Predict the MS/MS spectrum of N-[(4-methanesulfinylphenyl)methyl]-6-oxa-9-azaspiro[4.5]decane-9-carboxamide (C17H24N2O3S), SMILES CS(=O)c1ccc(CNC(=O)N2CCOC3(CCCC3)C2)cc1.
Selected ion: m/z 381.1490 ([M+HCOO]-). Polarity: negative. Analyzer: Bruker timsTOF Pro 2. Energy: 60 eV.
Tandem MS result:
150.001 100 C7H4NOS-
151.009 19 C7H5NOS-
118.029 10
81.034 9 C5H5O-
83.050 8 C5H7O-
152.019 5 C7H6NOS-
287.140 3
